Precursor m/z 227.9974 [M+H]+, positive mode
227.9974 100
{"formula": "C10H7Cl2NO", "instrument": "Orbitrap ID-X", "collision_energy": "NCE 20%"}
